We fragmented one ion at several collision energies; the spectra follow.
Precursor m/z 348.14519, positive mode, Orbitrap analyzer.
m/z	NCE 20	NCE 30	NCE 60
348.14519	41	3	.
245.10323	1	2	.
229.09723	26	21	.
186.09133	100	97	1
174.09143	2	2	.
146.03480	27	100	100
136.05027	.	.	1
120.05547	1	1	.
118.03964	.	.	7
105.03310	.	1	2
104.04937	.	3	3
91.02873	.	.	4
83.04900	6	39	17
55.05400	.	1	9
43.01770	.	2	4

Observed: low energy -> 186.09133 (C12H12NO+) base peak; high energy -> 146.03480 (C7H4N3O+) base peak.
Adduct: [M+H]+
Formula: C19H17N5O2
Smiles: Cc1oc(-c2ccccc2)nc1CCNC(=O)c1cnn2ccncc12
